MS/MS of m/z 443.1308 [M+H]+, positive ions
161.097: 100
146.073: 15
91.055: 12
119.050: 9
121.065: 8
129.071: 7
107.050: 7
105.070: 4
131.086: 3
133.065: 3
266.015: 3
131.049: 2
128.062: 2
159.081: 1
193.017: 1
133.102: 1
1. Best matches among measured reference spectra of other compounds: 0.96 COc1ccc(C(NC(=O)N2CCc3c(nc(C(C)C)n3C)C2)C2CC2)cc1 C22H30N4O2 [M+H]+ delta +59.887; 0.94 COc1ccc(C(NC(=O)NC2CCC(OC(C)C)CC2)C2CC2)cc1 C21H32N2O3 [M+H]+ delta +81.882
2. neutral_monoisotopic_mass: 442.1230
3. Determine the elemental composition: C22H23ClN4O2S
4. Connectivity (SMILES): COc1ccc(C(NC(=O)CSc2nnc(-c3ccc(Cl)cc3)n2C)C2CC2)cc1
5. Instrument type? Bruker timsTOF Pro 2
6. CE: 40 eV
7. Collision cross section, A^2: 212.6
